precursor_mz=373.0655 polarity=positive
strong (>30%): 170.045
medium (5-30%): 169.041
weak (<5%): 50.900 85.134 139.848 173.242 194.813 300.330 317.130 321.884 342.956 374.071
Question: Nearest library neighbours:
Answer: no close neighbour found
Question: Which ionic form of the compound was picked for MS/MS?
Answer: [M+Na]+
Question: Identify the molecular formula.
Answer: C16H18N2O3S2
Question: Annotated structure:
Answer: c1ccc(NS(=O)(=O)c2ccc(C(C)(C)C)s2)c2c1CNC2=O
Question: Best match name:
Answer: 5-tert-butyl-N-(3-oxo-2,3-dihydro-1H-isoindol-4-yl)thiophene-2-sulfonamide
Question: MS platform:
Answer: Bruker timsTOF Pro 2
Question: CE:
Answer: 40 eV
Question: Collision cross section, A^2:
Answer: 187.4
